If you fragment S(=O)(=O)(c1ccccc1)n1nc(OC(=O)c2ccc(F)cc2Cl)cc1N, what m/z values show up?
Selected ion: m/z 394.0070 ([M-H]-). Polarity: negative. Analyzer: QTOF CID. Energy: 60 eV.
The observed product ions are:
# big peaks (over 30%)
141.0012 [C6H5O2S-]
# mid-size peaks (5 to 30%)
63.9621 [O2S-] 77.0403 93.0354 103.0165
